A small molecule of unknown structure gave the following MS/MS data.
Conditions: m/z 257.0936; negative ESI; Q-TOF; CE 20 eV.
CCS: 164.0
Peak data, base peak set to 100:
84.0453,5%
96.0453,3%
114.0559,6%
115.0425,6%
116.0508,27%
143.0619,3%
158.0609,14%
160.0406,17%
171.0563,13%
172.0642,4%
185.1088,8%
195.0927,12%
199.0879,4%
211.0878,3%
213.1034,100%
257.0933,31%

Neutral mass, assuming [M-H]-: 257.0936 + 1.0073 = 258.1009 Da.
Mass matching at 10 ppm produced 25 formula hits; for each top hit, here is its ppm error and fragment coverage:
C6H16ClFN6O2 +0.6 ppm, 84%
C7H20ClN4O2P -1.4 ppm, 88%
C14H14N2O3 +1.7 ppm, 100%
C11H15FN2O4 -2.7 ppm, 72%
C8H15N6O2P +5.7 ppm, 91%
m/z 195.0927 fits C14H14N2O3 (as C13H11N2-) and rules out C8H15N6O2P.
Formula C14H14N2O3 matches the most product ion signal (+1.7 ppm, 9 rings plus double bonds).
The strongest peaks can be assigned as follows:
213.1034 C13H13N2O-, loss of carbon dioxide (CO2)
195.0927 C13H11N2-, loss of CH2O3
185.1088 C12H13N2-, loss of C2O3
171.0563 C10H7N2O-, loss of C4H6O2
158.0609 C10H8NO-, loss of C4H5NO2
116.0508 C8H6N-, loss of C6H7NO3
114.0559 C5H8NO2-, loss of C9H5NO
Candidate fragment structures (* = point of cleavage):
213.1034 *CN(CC=C)C(=O)c1cccc2[nH]ccc12
116.0508 *c1cccc2[nH]ccc12
114.0559 *N(CC=C)CC(=O)O
Our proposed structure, C=CCN(CC(=O)O)C(=O)c1cccc2[nH]ccc12, matches the formula C14H14N2O3.
